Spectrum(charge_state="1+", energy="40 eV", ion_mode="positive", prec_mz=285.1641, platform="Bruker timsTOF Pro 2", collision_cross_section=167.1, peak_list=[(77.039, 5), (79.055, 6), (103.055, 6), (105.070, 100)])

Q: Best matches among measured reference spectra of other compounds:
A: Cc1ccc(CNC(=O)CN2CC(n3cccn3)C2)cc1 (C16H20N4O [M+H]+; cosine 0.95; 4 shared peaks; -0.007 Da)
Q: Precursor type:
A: [M+H]+
Q: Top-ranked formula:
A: C14H24N2O2S
Q: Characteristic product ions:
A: 77.039 = phenyl
Q: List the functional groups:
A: primary amine; sulfonamide; benzene ring
Q: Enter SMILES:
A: Cc1ccccc1CS(=O)(=O)NC(CN)CC(C)C
